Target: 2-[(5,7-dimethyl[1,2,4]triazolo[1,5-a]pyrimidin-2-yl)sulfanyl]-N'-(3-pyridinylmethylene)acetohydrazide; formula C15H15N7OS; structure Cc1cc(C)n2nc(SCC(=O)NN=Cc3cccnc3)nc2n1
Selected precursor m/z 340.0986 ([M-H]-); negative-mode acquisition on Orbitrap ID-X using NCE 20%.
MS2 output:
x=147.0671 y=2 (C7H7N4-); x=179.0388 y=17 (C7H7N4S-); x=219.0337 y=2 (C9H7N4OS-); x=236.0601 y=7 (C9H10N5OS-); x=266.1149 y=100; x=340.0977 y=15 (C15H14N7OS-)
